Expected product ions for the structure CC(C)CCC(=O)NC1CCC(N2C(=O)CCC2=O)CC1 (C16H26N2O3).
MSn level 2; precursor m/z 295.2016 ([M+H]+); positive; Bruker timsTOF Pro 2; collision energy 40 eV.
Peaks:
high (over 30%): 81.0703 [C6H9+]	100.0399 [C4H6NO2+]
mid (5 to 30%): 72.0448 [C3H6NO+]	79.0547 [C6H7+]	116.1077 [C6H14NO+]	180.1024 [C10H14NO2+]	197.1294 [C10H17N2O2+]
low (up to 5%): 82.0291 [C4H4NO+]
Ion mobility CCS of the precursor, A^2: 174.4
